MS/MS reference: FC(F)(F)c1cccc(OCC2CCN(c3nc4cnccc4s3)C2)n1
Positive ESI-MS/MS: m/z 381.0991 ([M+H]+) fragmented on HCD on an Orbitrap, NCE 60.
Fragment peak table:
136.009,0.07 = C6H4N2S+
137.016,0.15 = C6H5N2S+
164.027,0.20 = C7H6N3S+
165.035,0.19 = C7H7N3S+
177.035,0.09 = C8H7N3S+
190.043,0.12 = C9H8N3S+
218.075,1.00 = C11H12N3S+
381.099,0.13 = C17H16F3N4OS+
